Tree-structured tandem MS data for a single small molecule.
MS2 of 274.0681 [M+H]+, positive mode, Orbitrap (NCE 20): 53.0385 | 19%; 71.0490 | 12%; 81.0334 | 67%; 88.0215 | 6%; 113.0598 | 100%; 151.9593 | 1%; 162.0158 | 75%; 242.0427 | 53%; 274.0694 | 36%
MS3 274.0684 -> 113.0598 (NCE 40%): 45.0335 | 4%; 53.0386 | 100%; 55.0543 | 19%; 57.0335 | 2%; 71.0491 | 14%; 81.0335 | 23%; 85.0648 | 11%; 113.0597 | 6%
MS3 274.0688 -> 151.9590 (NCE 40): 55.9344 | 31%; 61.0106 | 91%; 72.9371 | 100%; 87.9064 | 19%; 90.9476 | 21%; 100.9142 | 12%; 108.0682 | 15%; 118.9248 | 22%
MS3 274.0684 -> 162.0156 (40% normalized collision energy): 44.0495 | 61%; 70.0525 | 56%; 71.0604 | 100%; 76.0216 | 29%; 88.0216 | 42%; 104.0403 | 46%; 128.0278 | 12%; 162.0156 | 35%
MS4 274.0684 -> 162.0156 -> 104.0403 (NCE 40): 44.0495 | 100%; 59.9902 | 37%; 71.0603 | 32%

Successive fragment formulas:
C10H16N3O2S2+ -(C4H7N3S2)-> C6H9O2+
C10H16N3O2S2+ -(C6H8O2)-> C4H8N3S2+
{"formula": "C10H15N3O2S2", "smiles": "COC(=O)C(Sc1nnc(N(C)C)s1)C1CC1"}
